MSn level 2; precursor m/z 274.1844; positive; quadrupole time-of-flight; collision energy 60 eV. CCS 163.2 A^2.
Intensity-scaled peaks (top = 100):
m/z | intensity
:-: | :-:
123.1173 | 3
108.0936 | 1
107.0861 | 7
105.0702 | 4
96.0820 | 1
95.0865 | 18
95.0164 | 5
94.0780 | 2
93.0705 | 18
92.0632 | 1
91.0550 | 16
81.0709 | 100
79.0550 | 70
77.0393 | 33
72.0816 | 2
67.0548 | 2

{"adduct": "[M+H]+", "precursor_ion": "C14H28NO2S+", "formula": "C14H27NO2S", "smiles": "CC1=CCCC(C)C1CN(C)C(C)CS(C)(=O)=O", "name": "[(2,6-dimethylcyclohex-2-en-1-yl)methyl](1-methanesulfonylpropan-2-yl)methylamine"}
